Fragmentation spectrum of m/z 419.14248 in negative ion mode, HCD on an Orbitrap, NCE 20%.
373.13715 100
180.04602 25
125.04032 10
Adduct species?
[M+HCOO]-
Provide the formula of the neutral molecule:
C20H20F2N2O3
Fragment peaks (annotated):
373.13715 C20H19F2N2O3-; 125.04032 C7H6FO-
Can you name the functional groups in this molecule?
amide; benzene ring; piperidine; aryl fluoride
Which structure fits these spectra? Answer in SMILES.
O=C(NOCc1ccc(F)cc1)C1CCCN(C(=O)c2ccc(F)cc2)C1
